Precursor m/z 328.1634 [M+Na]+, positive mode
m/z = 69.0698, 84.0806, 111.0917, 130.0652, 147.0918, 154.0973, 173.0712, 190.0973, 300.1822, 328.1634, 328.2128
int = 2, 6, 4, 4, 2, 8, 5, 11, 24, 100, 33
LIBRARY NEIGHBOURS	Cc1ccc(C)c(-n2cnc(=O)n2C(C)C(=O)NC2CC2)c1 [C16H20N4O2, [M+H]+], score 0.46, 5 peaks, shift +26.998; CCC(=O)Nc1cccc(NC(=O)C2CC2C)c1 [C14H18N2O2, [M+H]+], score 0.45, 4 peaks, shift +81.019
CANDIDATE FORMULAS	C16H23N3O3 (+0.8 ppm), C9H23N9OS (-1.5 ppm), C10H24N7O2P (+4.2 ppm), C14H28NO4P (-4.6 ppm); 7 CHNOPSFCl formulas within 5 ppm
FORMULA	C16H23N3O3
FRAGMENTS	190.0973 C10H12N3O+, 154.0973 C7H12N3O+, 84.0806 C5H10N+
DIAGNOSTIC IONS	84.0806 = tetrahydropyridinium (piperidine type)
SMILES	C1CN(C(=O)N2CCC(C)CC2)CCN1C(=O)c1ccco1
NAME	1-(2-furoyl)-4-[(4-methyl-1-piperidinyl)carbonyl]piperazine
INSTRUMENT	Orbitrap ID-X, MSn scans merged into one pseudo-MS2
COLLISION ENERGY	merged NCE 20/30/40/60
